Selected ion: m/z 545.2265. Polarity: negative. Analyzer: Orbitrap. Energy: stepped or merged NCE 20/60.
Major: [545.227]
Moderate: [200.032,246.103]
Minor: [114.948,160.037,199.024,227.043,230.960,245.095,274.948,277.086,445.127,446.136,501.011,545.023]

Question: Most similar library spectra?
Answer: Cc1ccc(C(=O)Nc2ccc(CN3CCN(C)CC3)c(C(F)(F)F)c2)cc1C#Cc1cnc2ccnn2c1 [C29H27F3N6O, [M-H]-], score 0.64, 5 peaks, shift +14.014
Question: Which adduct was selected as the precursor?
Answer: [M-H]-
Question: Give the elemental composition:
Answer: C30H29F3N6O
Question: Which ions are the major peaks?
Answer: 246.103 C16H12N3-, 200.032 C9H5F3NO-
Question: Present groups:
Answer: amide, tertiary amine, benzene ring, piperazine, pyrazole, pyrimidine, trifluoromethyl
Question: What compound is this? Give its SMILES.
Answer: CCc1ccc(C(=O)Nc2cc(CN3CCN(C)CC3)cc(C(F)(F)F)c2)cc1C#Cc1cnc2ccnn2c1
